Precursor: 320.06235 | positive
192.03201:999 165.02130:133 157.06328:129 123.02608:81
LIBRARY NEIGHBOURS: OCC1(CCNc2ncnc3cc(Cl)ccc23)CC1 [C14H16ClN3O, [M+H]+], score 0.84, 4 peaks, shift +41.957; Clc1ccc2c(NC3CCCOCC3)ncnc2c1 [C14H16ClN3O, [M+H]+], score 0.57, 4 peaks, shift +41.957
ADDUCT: [M+H]+
FORMULA: C15H14ClN3OS
FRAGMENTS: 192.03201 C9H7ClN3+; 165.02130 C8H6ClN2+; 157.06328 C9H7N3+; 123.02608 C7H7S+
GROUPS: alcohol, benzene ring, thiophene, pyrimidine, aryl chloride
SMILES: OC(CCNc1ncnc2ccc(Cl)cc12)c1ccsc1
INSTRUMENT: Orbitrap ID-X
COLLISION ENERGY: NCE 60
